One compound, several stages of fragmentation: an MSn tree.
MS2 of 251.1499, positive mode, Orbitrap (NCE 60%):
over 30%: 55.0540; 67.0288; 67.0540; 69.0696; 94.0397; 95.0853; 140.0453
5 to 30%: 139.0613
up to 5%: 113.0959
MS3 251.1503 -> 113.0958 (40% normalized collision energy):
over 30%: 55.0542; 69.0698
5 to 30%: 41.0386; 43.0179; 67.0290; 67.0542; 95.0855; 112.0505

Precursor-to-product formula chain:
C12H19N4O2+ -(C5H6N4O)-> C7H13O+
1. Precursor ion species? [M+H]+
2. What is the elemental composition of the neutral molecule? C12H18N4O2
3. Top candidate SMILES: CC(Nc1ccc(C(N)=O)nn1)C1CCOCC1
